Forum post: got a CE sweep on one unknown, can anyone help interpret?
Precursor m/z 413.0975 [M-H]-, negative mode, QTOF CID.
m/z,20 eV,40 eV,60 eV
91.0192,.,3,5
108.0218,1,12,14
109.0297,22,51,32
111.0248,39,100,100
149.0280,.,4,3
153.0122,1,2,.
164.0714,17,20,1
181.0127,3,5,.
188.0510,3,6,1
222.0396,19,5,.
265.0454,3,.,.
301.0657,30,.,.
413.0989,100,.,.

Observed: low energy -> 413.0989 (C21H18FN2O4S-) base peak; high energy -> 111.0248 (C6H4FO-) base peak.
Fragments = 301.0657 C15H13N2O3S-; 222.0396 C11H9FNOS-; 164.0714 C9H10NO2-; 111.0248 C6H4FO-; 109.0297 C6H5O2-; 108.0218 C6H4O2-
Formula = C21H19FN2O4S
Smiles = O=C(Cc1csc(COc2ccc(F)cc2)n1)NCC1COc2ccccc2O1
